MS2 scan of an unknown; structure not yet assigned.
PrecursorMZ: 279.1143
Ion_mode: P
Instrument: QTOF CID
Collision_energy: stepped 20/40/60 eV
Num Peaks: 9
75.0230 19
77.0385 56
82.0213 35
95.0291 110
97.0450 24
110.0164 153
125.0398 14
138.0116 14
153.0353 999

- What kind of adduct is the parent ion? [M+H]+
- What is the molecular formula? C14H15FN2O3
- Deduced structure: COc1ccc(C(=O)N(C)Cc2cc(C)on2)c(F)c1
